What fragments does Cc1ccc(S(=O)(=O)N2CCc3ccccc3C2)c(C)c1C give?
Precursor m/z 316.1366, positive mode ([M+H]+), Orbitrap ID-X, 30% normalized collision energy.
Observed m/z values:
**less abundant (5-30%)** 183.0473 [C9H11O2S+], 316.1367 [C18H22NO2S+], 138.0548, 113.0415
**abundant (>30%)** 119.0852 [C9H11+], 132.0804 [C9H10N+], 137.0958, 155.0488
